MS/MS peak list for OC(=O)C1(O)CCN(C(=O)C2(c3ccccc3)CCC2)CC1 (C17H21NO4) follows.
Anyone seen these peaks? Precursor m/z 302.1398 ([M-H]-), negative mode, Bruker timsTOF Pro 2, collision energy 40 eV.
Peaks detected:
TALL: 274.108 [C15H16NO4-], 146.061 [C9H8NO-]. MEDIUM: 302.140 [C17H20NO4-], 174.093 [C11H12NO-]. SHORT: 143.059 [C6H9NO3-], 69.034 [C4H5O-].
